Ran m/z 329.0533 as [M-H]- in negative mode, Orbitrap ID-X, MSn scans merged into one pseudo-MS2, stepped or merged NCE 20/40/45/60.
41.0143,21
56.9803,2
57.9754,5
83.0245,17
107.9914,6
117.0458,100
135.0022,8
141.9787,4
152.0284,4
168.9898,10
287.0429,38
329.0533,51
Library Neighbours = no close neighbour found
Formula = C15H14N4OS2
Fragments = 287.0429 C13H11N4S2-, 135.0022 C6H3N2S-
Neutral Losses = C2H2O (ketene) to 287.0429
Groups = amide; aniline nitrogen; benzene ring; thiazole
Smiles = N(c1ccccc1)c1nc(-c2sc(NC(C)=O)nc2C)cs1
